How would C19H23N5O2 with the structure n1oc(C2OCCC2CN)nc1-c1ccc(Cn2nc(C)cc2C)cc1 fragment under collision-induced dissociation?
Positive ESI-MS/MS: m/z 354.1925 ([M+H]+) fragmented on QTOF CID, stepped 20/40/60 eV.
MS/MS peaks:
89.0393 7
116.0503 27
118.0659 11
131.0612 17
132.0452 41
240.1143 32
258.1246 100
354.1931 92
Collision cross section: 196.3
